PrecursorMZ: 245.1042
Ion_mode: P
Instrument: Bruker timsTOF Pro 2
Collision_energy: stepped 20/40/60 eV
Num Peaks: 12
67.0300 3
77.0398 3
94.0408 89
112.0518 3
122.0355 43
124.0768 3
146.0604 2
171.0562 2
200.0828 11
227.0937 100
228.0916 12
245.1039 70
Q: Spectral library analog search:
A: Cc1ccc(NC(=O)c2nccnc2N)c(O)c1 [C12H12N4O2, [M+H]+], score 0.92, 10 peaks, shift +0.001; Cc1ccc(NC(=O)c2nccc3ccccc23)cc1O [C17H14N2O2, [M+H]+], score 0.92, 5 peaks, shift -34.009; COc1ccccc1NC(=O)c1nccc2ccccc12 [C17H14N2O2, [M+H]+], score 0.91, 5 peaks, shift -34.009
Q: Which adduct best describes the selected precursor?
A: [M+H]+
Q: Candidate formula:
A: C12H12N4O2
Q: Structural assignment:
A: Cc1cccc(NC(=O)c2nccnc2N)c1O
